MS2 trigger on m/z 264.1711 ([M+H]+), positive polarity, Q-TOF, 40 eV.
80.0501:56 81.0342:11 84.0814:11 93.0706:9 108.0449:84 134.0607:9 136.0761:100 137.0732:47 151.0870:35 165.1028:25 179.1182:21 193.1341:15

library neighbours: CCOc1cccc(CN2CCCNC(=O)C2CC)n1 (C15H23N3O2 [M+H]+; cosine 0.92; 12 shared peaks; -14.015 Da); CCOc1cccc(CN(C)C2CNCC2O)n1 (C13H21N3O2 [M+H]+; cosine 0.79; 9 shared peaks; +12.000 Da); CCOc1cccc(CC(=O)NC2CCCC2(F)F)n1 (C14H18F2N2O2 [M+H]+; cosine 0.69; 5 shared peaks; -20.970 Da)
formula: C14H21N3O2
fragments: 136.0761 C8H10NO+, 108.0449 C6H6NO+, 80.0501 C5H6N+
smiles: CCOc1cccc(CN2CCCNC(=O)C2C)n1
name: (3S)-4-[(6-ethoxypyridin-2-yl)methyl]-3-methyl-1,4-diazepan-2-one
